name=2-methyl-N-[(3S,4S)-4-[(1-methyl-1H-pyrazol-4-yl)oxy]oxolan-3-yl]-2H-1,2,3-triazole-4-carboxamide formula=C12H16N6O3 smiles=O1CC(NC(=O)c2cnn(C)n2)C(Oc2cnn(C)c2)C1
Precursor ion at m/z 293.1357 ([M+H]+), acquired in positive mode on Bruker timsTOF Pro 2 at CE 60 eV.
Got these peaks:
# mass  relative abundance  assignment
82.0655  2
83.0242  33  C3H3N2O+
99.0555  2  C4H7N2O+
110.0351  100  C4H4N3O+
111.0556  4  C5H7N2O+
CCS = 168.4
